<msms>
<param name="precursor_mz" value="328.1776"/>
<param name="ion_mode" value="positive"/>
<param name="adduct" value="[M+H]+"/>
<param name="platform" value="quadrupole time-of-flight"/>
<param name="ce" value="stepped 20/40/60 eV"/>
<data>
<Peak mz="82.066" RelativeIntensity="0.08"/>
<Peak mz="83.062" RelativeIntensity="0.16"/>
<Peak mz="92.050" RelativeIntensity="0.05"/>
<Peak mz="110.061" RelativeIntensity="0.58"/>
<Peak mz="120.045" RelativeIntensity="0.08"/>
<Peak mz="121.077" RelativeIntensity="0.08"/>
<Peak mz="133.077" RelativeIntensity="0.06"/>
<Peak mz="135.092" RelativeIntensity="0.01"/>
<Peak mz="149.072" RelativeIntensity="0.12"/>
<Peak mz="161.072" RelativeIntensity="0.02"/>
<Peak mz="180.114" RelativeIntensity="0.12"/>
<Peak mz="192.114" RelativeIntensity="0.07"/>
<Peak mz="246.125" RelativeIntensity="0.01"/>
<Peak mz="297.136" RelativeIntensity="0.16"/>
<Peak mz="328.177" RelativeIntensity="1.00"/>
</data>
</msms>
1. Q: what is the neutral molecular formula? C17H21N5O2
2. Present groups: amide, lactam, pyridine, imidazole
3. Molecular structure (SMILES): Cc1ccc(C(=O)NCC2CC(=O)N(C)C2c2nccn2C)cn1
